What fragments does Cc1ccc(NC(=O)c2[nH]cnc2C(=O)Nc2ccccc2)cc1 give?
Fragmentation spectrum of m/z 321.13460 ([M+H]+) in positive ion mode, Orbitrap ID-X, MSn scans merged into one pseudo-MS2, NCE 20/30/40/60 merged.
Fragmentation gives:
228.07678 / 100.0 C12H10N3O2+
214.06116 / 59.6 C11H8N3O2+
210.06620 / 47.7 C12H8N3O+
128.04937 / 29.3
321.13450 / 23.4 C18H17N4O2+
196.05050 / 21.4 C11H6N3O+
183.05528 / 20.4 C11H7N2O+
303.12410 / 19.9 C18H15N4O+
114.03374 / 17.4 C8H4N+
143.06032 / 15.0
155.06024 / 14.0
169.03962 / 12.8 C10H5N2O+
91.05416 / 12.6 C7H7+
201.06585 / 10.3
77.03850 / 9.6 C6H5+
157.07600 / 8.7
